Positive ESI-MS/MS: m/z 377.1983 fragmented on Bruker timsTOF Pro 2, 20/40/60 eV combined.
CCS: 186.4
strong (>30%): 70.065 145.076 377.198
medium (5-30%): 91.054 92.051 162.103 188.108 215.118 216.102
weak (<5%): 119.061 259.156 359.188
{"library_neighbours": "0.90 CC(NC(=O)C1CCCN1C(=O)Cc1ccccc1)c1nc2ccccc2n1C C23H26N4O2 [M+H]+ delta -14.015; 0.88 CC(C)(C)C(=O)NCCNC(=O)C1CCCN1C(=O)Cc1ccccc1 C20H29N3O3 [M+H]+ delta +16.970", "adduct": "[M+H]+", "formula": "C22H24N4O2", "smiles": "CC(NC(=O)C1CCCN1C(=O)Cc1ccccc1)c1nc2ccccc2[nH]1"}
